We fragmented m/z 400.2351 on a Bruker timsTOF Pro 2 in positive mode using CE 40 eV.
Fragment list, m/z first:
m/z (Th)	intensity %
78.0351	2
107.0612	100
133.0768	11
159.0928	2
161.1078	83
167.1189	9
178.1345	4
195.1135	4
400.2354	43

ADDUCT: [M+H]+
NEUTRAL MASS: 399.2270
FRAGMENTS: 161.1078 C10H13N2+, 133.0768 C8H9N2+, 107.0612 C6H7N2+
FORMULA: C21H29N5O3
RDBE: 10
SMILES: CC1CCCCC12NC(=O)N(CC(=O)NC1CCN(c3ccccn3)CC1)C2=O
